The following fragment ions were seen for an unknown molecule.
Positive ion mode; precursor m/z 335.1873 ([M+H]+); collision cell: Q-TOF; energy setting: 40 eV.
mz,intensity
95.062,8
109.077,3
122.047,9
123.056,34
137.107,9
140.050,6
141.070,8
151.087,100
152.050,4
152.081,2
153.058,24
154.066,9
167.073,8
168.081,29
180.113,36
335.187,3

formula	C20H22N4O
groups	amide, nitrile, benzene ring, pyrazole
smiles	CCn1nc(C)c(C(=O)N2CC=C(c3ccc(C#N)cc3)CC2)c1C
name	4-[1-(1-ethyl-3,5-dimethyl-1H-pyrazole-4-carbonyl)-1,2,3,6-tetrahydropyridin-4-yl]benzonitrile
